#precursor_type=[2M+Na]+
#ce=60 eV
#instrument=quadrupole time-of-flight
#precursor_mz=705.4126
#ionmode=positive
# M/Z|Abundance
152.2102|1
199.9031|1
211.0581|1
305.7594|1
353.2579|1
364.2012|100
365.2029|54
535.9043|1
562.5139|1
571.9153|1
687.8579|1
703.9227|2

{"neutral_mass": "341.2103", "formula": "C20H27N3O2"}
